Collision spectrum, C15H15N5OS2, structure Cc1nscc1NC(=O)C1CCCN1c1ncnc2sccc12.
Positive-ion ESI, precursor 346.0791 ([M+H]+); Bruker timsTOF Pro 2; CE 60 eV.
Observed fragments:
# mz | Abundance
176.0285 | 1.00
150.0252 | 0.70
136.0095 | 0.45
177.0361 | 0.44
204.0597 | 0.25
135.0017 | 0.16
124.0101 | 0.11
123.0144 | 0.09
Ion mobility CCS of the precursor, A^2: 181.8
